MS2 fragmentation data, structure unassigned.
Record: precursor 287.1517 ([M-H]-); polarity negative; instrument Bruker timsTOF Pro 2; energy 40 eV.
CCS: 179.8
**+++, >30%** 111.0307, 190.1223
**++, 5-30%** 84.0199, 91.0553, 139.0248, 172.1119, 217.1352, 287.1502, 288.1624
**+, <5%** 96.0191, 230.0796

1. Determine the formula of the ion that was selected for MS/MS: C15H19N4O2-
2. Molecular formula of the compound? C15H20N4O2
3. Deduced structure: CC(C)(C)Cc1ccccc1C(=O)NCc1n[nH]c(=O)[nH]1
